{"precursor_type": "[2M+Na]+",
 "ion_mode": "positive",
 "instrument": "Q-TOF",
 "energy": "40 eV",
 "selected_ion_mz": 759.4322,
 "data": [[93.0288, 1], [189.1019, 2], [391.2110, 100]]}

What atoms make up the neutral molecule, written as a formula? C21H28N4O2. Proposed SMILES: CCc1nc(C(=O)N2CCN(Cc3ccccc3)C3(CCCCC3)C2)no1.
